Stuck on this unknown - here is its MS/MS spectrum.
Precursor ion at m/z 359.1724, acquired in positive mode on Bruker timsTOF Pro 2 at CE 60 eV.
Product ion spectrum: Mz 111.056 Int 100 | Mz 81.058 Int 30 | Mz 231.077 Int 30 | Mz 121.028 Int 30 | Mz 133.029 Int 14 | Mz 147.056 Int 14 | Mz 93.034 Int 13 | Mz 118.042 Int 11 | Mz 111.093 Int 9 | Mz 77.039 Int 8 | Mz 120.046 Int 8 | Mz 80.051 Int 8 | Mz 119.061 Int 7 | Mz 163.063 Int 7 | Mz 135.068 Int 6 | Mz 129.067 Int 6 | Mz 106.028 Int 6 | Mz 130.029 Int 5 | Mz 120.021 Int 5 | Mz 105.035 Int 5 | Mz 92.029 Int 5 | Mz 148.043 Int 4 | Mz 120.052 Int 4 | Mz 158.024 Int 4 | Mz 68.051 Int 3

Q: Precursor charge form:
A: [M+H]+
Q: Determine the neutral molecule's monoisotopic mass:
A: 358.1641
Q: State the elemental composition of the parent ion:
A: C18H23N4O4+
Q: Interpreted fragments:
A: 231.077 C12H11N2O3+; 133.029 C8H5O2+; 121.028 C7H5O2+; 111.056 C5H7N2O+; 81.058 C5H7N+
Q: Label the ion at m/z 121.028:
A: C7H5O2+
Q: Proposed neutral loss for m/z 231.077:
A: C6H12N2O
Q: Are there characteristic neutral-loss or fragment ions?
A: 77.039 = phenyl
Q: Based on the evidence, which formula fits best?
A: C18H22N4O4
Q: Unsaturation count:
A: 10
Q: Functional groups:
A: amide, lactam, benzene ring
Q: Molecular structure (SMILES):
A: CCc1nc(COc2ccc(C(=O)N3CCNC(=O)CC3C)cc2)no1
